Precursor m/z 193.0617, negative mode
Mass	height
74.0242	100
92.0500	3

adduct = [M-H]-
candidate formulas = C7H12F2N2S (+0.3 ppm), C9H10N2O3 (-0.9 ppm)
formula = C9H10N2O3
fragments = 92.0500 C6H6N-, 74.0242 C2H4NO2-
diagnostic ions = 74.0242 = glycinate
smiles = O=C(O)CNC(=O)Nc1ccccc1
name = [(anilinocarbonyl)amino]acetic acid
instrument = Orbitrap ID-X
collision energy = NCE 60%
